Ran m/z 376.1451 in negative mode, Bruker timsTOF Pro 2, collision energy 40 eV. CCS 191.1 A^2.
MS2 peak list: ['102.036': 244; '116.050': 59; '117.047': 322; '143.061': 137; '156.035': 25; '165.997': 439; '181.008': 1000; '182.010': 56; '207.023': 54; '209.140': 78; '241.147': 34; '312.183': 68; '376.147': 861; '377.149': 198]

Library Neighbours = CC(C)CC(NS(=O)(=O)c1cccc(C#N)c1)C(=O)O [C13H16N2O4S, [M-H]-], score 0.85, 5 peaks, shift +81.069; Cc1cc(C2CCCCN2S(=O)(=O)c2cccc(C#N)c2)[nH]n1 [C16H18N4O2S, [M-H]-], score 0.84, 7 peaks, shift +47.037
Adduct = [M-H]-
Neutral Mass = 377.1522
Candidate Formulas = C17H23N5O3S (+0.6 ppm), C11H24N9O2PS (+3.3 ppm), C15H20FN9S (-6.0 ppm); 93 CHNOPSFCl formulas within 10 ppm
Formula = C17H23N5O3S
Smiles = CC(NS(=O)(=O)c1cccc(C#N)c1)C(=O)NCC1CN2CCN1CC2
Name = 2-(3-cyanobenzenesulfonamido)-N-({1,4-diazabicyclo[2.2.2]octan-2-yl}methyl)propanamide
